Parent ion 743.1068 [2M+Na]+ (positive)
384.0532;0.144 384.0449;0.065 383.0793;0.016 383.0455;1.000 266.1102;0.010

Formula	C17H13FN2O4S
Precursor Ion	C34H26F2N4NaO8S2+
Instrument	Bruker timsTOF Pro 2
Collision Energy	20 eV
Ccs	248.1
